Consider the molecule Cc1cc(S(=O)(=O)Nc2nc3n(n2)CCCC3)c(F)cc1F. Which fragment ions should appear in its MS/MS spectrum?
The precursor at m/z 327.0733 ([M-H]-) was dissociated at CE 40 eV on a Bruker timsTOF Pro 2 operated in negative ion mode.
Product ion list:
TALL (30-100%): [279.0377 [C11H8FN4O2S-]	127.0358 [C7H5F2-]]
MEDIUM (5-30%): [107.0304 [C7H4F-]	215.0742	266.0280 [C10H7FN4O2S-]	228.0243	307.0666 [C13H12FN4O2S-]	190.9976]
SHORT (0-5%): [137.0836 [C6H9N4-]	150.0349	238.0094 [C9H5FN3O2S-]	134.0414	148.0444	219.0570]
